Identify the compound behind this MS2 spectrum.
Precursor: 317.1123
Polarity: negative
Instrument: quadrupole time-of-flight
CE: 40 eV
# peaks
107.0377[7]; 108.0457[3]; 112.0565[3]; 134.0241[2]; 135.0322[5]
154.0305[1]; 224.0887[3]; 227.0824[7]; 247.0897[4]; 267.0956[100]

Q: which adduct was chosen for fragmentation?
[M-H]-
Deduce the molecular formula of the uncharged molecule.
C14H17F3N2O3
In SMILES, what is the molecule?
Cc1cc(=O)[nH]cc1C(=O)N1CCC(CO)(C(F)(F)F)CC1
